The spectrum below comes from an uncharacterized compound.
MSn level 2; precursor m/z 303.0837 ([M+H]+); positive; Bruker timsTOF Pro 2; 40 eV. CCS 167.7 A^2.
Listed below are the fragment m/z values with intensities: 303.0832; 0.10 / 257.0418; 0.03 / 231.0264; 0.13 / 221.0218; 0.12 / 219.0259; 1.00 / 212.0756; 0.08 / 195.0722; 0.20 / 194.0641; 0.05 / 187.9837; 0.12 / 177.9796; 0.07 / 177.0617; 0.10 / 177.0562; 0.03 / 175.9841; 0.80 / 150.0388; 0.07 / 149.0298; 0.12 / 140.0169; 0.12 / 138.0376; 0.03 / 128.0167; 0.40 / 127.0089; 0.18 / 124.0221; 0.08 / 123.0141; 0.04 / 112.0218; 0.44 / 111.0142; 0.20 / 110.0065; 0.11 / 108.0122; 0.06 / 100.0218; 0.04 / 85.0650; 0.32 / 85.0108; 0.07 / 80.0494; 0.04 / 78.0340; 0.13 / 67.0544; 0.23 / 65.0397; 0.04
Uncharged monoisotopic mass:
302.0759
Any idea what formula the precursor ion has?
C12H19N2O3S2+
Which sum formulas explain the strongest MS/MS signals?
219.0259 C7H11N2O2S2+; 175.9841 C5H6NO2S2+; 112.0218 C5H6NS+
Fragment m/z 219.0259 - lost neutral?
C5H8O
Best-fit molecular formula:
C12H18N2O3S2
Calculate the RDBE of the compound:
5
Which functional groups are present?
sulfonamide; thioether; pyridine
Which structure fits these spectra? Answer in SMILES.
CN(C)S(=O)(=O)c1ccc(SCC2CCCO2)nc1
Any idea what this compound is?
N,N-dimethyl-6-{[(oxolan-2-yl)methyl]sulfanyl}pyridine-3-sulfonamide
